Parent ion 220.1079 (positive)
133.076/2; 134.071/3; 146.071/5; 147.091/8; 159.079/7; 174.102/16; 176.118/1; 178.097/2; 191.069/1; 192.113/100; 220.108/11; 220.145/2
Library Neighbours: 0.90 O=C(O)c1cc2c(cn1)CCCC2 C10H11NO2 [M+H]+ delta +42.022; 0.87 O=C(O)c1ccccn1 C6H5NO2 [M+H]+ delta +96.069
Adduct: [M+H]+
Neutral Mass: 219.1008
Formula: C11H13N3O2
Fragments: 192.113 C10H14N3O+, 174.102 C10H12N3+, 159.079 C9H9N3+
Rdbe: 7
Groups: carboxylic acid, pyrazole, pyrimidine
Smiles: OC(=O)c1cc(C)n2ncc(C(C)C)c2n1
Instrument: Orbitrap ID-X
Collision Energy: NCE 30
